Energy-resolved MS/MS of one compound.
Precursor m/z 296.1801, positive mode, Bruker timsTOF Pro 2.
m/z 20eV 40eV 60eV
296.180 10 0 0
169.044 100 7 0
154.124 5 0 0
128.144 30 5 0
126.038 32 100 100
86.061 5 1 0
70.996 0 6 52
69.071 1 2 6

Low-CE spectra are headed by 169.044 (C7H9N2OS+); high-CE spectra are headed by 126.038 (C6H8NS+).
- Which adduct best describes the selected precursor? [M+H]+
- Label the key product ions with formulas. 169.044 C7H9N2OS+, 128.144 C8H18N+, 126.038 C6H8NS+
- Best-fit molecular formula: C15H25N3OS
- Tentative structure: C1(CN(C(=O)NCc2csc(CC)n2)C(C)C)CCC1
